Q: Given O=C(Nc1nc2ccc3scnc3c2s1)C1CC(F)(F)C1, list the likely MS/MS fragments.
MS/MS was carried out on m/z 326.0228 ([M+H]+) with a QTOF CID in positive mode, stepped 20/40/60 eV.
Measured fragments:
(326.023, 55)
(208.000, 100)
(180.989, 7)
(175.021, 7)
(165.979, 6)
(149.017, 3)
(138.968, 3)
(119.031, 4)
(91.036, 8)
(71.030, 3)
Ion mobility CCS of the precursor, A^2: 170.1
